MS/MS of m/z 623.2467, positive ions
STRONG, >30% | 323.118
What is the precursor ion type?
[2M+Na]+
Molecular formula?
C14H18F2N2O3
Instrument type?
Bruker timsTOF Pro 2
Which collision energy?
20 eV
CCS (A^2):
236.2
